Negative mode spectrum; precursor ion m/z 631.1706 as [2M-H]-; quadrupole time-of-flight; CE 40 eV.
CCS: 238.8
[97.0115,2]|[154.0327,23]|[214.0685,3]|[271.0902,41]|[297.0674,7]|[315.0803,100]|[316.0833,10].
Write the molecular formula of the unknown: C16H16N2O3S. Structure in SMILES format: Cc1ccccc1-c1nc(C(=O)N(CC(=O)O)C2CC2)cs1.
